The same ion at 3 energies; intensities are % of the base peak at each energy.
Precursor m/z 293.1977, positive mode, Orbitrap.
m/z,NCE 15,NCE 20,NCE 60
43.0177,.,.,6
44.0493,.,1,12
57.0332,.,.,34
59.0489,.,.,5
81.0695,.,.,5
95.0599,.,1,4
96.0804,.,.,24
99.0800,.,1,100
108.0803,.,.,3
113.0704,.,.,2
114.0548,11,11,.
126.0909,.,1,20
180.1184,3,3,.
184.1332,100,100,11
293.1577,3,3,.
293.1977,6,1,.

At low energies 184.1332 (C10H18NO2+) dominates the spectrum; 99.0800 (C6H11O+) does so at high energies.
adduct: [M+H]+
fragments: 184.1332 C10H18NO2+; 126.0909 C7H12NO+; 114.0548 C5H8NO2+; 99.0800 C6H11O+; 96.0804 C6H10N+; 57.0332 C3H5O+; 44.0493 C2H6N+
formula: C15H24N4O2
smiles: CC(Cn1cc(C2CC2)nn1)NC(=O)C1(C)CCCOC1
